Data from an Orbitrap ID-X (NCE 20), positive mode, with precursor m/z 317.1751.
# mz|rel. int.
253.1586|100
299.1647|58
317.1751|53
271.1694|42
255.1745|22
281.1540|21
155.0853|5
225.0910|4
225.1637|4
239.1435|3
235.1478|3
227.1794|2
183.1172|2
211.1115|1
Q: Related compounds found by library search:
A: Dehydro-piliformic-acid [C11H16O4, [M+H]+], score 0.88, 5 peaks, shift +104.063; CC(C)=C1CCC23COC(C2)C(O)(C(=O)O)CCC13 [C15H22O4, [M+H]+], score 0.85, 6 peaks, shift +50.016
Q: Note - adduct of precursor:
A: [M+H]+
Q: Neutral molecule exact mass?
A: 316.1675
Q: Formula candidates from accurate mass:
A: C19H24O4 (+1.2 ppm), C17H26F2OS (+1.8 ppm), C20H20N4 (-3.1 ppm); 14 CHNOPSFCl formulas within 5 ppm
Q: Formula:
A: C19H24O4
Q: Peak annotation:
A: 299.1647 C19H23O3+; 281.1540 C19H21O2+; 271.1694 C18H23O2+; 255.1745 C18H23O+; 253.1586 C18H21O+
Q: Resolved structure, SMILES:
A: C=CC1(C)C=C2C(=O)OC(=O)C3=C(CCCC3(C)C)C2(O)CC1
